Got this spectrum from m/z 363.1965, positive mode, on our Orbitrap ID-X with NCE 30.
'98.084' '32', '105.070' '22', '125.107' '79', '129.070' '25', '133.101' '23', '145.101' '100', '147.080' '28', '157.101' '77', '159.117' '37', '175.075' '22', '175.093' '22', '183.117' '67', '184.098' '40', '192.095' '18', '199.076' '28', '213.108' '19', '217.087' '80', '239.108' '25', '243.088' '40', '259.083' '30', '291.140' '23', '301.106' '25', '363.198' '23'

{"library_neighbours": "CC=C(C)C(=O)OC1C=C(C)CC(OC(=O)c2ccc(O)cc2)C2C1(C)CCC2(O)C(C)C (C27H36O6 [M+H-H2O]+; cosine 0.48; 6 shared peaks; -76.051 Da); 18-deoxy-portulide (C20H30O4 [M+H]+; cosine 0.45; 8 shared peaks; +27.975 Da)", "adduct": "[M+H-2H2O]+", "formula": "C24H30O5", "rdbe": "10", "smiles": "CC#CCC(C)C(O)C=CC1C(O)CC2Oc3c(CCCC(=O)O)cccc3C21", "name": "beraprost"}
